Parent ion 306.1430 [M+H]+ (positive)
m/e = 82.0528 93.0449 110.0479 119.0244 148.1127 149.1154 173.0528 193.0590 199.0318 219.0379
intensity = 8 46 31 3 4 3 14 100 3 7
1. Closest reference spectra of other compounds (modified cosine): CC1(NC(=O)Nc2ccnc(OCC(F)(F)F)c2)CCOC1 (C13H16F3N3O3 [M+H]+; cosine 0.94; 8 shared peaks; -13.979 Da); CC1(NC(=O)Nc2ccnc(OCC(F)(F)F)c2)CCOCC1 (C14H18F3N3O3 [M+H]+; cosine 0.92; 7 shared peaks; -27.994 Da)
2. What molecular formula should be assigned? C13H18F3N3O2
3. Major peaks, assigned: 219.0379 C8H6F3N2O2+; 193.0590 C7H8F3N2O+; 110.0479 C5H6N2O+; 93.0449 C5H5N2+; 82.0528 C4H6N2+
4. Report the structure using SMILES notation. CCC(CC)NC(=O)Nc1ccnc(OCC(F)(F)F)c1
5. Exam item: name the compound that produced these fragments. 3-(pentan-3-yl)-1-[2-(2,2,2-trifluoroethoxy)pyridin-4-yl]urea
6. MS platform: Bruker timsTOF Pro 2
7. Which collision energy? 40 eV
8. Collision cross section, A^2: 172.9
